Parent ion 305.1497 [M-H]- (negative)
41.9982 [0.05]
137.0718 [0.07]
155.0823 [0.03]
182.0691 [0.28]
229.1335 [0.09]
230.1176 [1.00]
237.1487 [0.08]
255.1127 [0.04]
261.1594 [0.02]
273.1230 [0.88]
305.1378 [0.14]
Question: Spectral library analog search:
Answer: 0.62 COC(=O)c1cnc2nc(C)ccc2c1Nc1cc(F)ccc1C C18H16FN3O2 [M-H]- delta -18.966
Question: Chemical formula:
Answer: C16H22N2O4
Question: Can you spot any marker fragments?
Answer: 41.9982 = cyanate
Question: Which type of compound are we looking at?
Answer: Carboxylic acids and derivatives / Amino acids, peptides, and analogues
Question: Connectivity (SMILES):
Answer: COC1(CC(C)C)NC(=O)C(O)(Cc2ccccc2)NC1=O
Question: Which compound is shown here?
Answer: Diatretol
Question: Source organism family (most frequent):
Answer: Tricholomataceae
Question: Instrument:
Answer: Orbitrap ID-X
Question: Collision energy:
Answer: NCE 15%
